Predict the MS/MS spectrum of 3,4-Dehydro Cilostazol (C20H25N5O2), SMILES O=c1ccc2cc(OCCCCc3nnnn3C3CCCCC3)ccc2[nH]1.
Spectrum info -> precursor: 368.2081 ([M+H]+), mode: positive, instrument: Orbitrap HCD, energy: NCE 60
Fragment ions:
peaks = [(125.0820, 100), (162.0551, 78), (146.0600, 48), (55.0540, 41), (174.0552, 20), (200.0711, 19), (97.0758, 19), (55.0289, 18)]
